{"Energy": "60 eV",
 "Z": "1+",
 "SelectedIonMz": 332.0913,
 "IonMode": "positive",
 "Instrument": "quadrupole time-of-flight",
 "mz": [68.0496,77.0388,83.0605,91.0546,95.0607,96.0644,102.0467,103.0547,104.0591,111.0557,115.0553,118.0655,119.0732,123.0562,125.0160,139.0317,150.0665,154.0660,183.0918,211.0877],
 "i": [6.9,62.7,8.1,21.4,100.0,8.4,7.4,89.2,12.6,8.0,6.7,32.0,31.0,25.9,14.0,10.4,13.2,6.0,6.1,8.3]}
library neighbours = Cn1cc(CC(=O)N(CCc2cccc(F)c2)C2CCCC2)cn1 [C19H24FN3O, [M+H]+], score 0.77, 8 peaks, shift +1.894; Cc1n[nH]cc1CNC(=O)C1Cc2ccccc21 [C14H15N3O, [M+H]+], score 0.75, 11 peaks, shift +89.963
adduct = [M+H]+
neutral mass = 331.0836
formula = C15H14ClN5O2
precursor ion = C15H15ClN5O2+
diagnostic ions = 125.0160 = chlorobenzyl, 91.0546 = benzyl/tropylium, 77.0388 = phenyl
smiles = Cc1cn2nnc(C(=O)NCCc3ccccc3Cl)c2c(=O)[nH]1
name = N-[2-(2-chlorophenyl)ethyl]-6-methyl-4-oxo-4H,5H-[1,2,3]triazolo[1,5-a]pyrazine-3-carboxamide
